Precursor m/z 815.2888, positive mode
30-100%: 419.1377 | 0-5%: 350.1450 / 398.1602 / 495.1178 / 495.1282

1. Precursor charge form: [2M+Na]+
2. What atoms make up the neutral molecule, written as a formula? C22H21FN2O4
3. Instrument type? Bruker timsTOF Pro 2
4. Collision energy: 40 eV
5. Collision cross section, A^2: 276.6
